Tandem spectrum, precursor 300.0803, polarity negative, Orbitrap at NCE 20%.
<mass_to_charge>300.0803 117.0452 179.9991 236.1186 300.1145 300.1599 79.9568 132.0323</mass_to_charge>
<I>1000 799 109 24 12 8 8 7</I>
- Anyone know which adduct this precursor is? [M-H]-
- Uncharged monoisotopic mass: 301.0885
- Composition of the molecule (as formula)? C15H15N3O2S
- Molecular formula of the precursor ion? C15H14N3O2S-
- Major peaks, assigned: 179.9991 C7H4N2O2S-, 117.0452 C7H5N2-
- Give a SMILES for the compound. CCc1cccc(NS(=O)(=O)c2c[nH]c3ncccc23)c1
